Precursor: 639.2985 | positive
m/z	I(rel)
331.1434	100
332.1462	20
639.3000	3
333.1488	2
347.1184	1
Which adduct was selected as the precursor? [2M+Na]+
Monoisotopic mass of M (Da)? 308.1536
Best-fit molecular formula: C16H21FN2O3
Parent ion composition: C32H42F2N4NaO6+
Instrument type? Bruker timsTOF Pro 2
Energy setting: 20 eV
Collision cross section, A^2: 240.4
